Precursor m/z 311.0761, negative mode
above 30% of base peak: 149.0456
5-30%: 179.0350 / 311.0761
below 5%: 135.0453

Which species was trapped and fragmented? [M-H]-
Mass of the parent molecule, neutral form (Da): 312.0845
Which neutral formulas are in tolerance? C12H22Cl2N2OS (+1.2 ppm), C18H14ClFN2 (+1.4 ppm), C12H18F2O5S (-3.0 ppm), C14H16O8 (-3.7 ppm); 31 CHNOPSFCl formulas within 5 ppm
Candidate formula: C14H16O8
Formula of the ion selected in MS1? C14H15O8-
Indicative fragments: 179.0350 = caffeate
Which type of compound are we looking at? Hydroxycinnamic acids and derivatives
Biosynthetic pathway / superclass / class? Shikimates and Phenylpropanoids; Phenylpropanoids (C6-C3); Cinnamic acids and derivatives
Which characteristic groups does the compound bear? carboxylic acid, ester, phenol, alcohol, benzene ring
Identity: (2S,3S)-2-[(E)-3-(3,4-dihydroxyphenyl)prop-2-enoyl]oxy-3,4-dihydroxy-2-methylbutanoic acid
Write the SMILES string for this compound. CC(OC(=O)C=Cc1ccc(O)c(O)c1)(C(=O)O)C(O)CO
MS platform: Orbitrap ID-X
Collision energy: NCE 15%
